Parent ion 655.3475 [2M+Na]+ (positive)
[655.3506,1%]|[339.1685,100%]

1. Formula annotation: C18H24N2O3
2. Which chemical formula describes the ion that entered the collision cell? C36H48N4NaO6+
3. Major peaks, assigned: 339.1685 C18H24N2NaO3+
4. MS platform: Bruker timsTOF Pro 2
5. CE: stepped 20/40/60 eV
6. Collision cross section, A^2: 286.2
